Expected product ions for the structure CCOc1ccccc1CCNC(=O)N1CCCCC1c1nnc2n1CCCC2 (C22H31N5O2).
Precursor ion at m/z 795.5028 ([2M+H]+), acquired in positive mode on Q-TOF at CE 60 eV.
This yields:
large	124.0882, 207.1615
medium	84.0810, 125.0843, 398.2560
small	233.1415
CCS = 279.7
